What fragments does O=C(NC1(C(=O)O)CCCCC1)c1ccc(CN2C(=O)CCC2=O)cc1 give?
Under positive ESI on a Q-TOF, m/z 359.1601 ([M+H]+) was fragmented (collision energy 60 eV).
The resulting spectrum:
tall (over 30%): 105.034 [C7H5O+] / 106.066 [C7H8N+] / 107.050 [C7H7O+] / 216.066 [C12H10NO3+]
medium (5 to 30%): 77.039 [C6H5+] / 79.054 [C6H7+] / 82.029 [C4H4NO+] / 89.039 [C7H5+] / 98.097 [C6H12N+] / 115.055 / 117.057 [C8H7N+] / 117.070 / 118.067 [C8H8N+] / 132.081 [C9H10N+] / 160.076 [C10H10NO+] / 188.071 [C11H10NO2+]
Collision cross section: 191.5
